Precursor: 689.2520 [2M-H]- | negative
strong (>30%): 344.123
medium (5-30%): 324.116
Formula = C15H18F3N3O3
Fragments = 344.123 C15H17F3N3O3-
Instrument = Bruker timsTOF Pro 2
Collision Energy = 20 eV
Ccs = 255.3
